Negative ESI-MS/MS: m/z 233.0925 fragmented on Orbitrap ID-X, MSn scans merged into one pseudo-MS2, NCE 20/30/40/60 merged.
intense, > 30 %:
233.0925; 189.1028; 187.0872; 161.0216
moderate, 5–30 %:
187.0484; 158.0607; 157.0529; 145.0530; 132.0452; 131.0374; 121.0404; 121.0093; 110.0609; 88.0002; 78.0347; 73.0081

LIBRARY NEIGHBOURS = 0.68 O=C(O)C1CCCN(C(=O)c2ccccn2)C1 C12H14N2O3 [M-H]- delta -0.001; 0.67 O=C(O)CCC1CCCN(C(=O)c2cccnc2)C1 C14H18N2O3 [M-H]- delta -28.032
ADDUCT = [M-H]-
FORMULA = C12H14N2O3
FRAGMENTS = 189.1028 C11H13N2O-, 187.0872 C11H11N2O-, 158.0607 C10H8NO-, 157.0529 C10H7NO-, 145.0530 C9H7NO-, 131.0374 C8H5NO-, 110.0609 C6H8NO-, 78.0347 C5H4N-
NEUTRAL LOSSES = CO2 (carbon dioxide) to 189.1028; CH2O2 (formic acid (or H2O + CO)) to 187.0872
GROUPS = carboxylic acid; amide; pyridine; piperidine
SMILES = O=C(O)C1CCN(C(=O)c2cccnc2)CC1
